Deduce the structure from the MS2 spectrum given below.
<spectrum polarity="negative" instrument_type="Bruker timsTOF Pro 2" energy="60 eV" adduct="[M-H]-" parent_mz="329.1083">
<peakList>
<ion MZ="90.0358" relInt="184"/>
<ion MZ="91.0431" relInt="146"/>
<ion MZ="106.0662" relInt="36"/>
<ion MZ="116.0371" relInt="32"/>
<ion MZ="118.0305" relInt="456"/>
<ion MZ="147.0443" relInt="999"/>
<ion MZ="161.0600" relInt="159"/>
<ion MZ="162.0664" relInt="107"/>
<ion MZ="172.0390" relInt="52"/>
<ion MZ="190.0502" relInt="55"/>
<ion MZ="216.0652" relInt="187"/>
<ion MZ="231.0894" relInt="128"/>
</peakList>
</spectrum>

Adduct [M-H]- -> M = 329.1083 + 1.0073 = 330.1156 Da
Taking C16H18N4O2S from the 66 candidates at 10 ppm (+1.6 ppm error, RDBE 10).
Peak-by-peak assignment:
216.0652 C10H8N4O2-, loss of C6H9S
190.0502 C8H6N4O2-, loss of C8H11S
162.0664 C8H8N3O-, loss of C8H9NOS
Verdict: Cc1cc(C(=O)NC(C)Cc2cccs2)c2c(=O)[nH]n(C)c2n1 (formula C16H18N4O2S).
